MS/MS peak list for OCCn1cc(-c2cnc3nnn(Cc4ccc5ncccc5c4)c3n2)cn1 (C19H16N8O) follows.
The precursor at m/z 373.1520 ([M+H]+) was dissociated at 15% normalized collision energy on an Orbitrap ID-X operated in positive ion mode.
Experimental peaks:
142.065 100 [C10H8N+]
143.073 16 [C10H9N+]
345.147 4
